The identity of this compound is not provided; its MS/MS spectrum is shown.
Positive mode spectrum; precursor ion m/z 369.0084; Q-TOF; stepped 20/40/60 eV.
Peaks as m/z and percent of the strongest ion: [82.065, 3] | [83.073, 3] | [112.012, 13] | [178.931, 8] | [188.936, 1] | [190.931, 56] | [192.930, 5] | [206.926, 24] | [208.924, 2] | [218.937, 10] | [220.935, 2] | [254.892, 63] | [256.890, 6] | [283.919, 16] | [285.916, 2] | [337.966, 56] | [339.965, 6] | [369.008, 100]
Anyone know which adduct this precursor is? [M+H]+
Neutral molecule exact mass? 368.0006
Which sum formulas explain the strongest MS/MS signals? 337.966 C11H11BrF2NO2S+, 283.919 C7H5BrF2NO2S+, 254.892 C6H2BrF2O2S+, 190.931 C6H2BrF2+, 112.012 C6H2F2+
What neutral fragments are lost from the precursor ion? CH5N (methylamine) to 337.966
Provide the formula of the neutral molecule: C12H15BrF2N2O2S
List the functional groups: secondary amine; sulfonamide; benzene ring; piperidine; aryl fluoride; aryl bromide
Name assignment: 1-(5-bromo-2,4-difluorobenzenesulfonyl)-N-methylpiperidin-4-amine
Best-matching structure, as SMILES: CNC1CCN(S(=O)(=O)c2cc(Br)c(F)cc2F)CC1
